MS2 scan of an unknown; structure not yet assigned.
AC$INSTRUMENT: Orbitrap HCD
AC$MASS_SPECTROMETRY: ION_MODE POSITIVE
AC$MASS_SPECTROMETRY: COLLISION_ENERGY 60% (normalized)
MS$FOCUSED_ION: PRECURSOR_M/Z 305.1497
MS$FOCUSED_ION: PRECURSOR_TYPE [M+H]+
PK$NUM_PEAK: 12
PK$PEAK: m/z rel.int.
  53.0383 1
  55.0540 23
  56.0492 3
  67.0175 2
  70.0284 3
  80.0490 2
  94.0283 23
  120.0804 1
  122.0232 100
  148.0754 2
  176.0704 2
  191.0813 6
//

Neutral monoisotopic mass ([M+H]+): 305.1497 - 1.0073 = 304.1424 Da
5 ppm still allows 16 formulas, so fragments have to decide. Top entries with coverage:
C16H20N2O4 +0.4 ppm, 100%
C14H22F2N2OS +1.1 ppm, 36%
C9H20N8O2S -1.9 ppm, 100%
C10H21N6O3P +3.8 ppm, 95%
Fragment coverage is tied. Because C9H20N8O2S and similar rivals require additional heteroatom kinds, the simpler C16H20N2O4 is chosen (+0.4 ppm; RDBE 8).
Working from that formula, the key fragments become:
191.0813 C10H11N2O2+, loss of C6H10O2
122.0232 C6H4NO2+, loss of C10H17NO2
94.0283 C5H4NO+, loss of C11H17NO3
56.0492 C3H6N+, loss of C13H15NO4
55.0540 C4H7+, loss of C12H14N2O4
Likely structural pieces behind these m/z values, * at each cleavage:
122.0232 *Oc1cc(C(*)=O)ccn1
94.0283 *Oc1cc(*)ccn1
55.0540 *CC1CC1
The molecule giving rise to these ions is c1cc(C(=O)N2CCCC2C(=O)OC)cc(OCC2CC2)n1 (C16H20N2O4).
